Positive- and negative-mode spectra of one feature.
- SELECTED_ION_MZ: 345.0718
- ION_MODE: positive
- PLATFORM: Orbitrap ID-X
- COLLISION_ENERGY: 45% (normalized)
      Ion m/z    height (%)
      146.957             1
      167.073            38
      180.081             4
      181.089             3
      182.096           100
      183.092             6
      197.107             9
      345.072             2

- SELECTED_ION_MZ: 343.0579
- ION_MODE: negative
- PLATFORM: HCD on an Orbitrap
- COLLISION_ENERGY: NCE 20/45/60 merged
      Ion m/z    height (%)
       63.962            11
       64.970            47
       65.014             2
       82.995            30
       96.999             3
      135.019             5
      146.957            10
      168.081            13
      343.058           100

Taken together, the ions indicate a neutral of 344.0645 from 345.0718 as [M+H]+; 344.0652 from 343.0579 as [M-H]-.
- Assigned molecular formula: C17H16N2O2S2
- What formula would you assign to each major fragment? from the [M+H]+ precursor, 197.107 C13H13N2+, 183.092 C12H11N2+, 182.096 C13H12N+, 180.081 C13H10N+, 167.073 C12H9N+
- Which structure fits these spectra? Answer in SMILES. c1cnc(-c2cccc(C)c2)c(CNS(=O)(=O)c2cccs2)c1
- Compound: N-{[2-(3-METHYLPHENYL)PYRIDIN-3-YL]METHYL}THIOPHENE-2-SULFONAMIDE
